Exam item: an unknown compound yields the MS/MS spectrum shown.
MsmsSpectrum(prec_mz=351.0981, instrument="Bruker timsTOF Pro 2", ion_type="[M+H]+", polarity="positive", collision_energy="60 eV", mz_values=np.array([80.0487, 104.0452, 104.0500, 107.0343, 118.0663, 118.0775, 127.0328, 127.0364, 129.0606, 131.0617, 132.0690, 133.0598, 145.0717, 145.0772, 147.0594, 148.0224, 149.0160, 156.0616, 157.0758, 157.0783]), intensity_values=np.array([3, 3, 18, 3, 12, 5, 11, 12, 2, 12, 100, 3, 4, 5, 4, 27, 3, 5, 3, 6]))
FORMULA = C17H16F2N2O2S
RDBE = 10
GROUPS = aniline nitrogen, sulfonamide, benzene ring, indole, aryl fluoride
SMILES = c1(N(CC)S(=O)(=O)Cc2c(F)cccc2F)ccc2[nH]ccc2c1
